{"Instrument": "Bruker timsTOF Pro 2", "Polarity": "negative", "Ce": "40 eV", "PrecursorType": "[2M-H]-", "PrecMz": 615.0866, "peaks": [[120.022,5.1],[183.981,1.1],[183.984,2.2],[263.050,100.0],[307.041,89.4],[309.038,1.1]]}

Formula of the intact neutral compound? C13H12N2O5S.
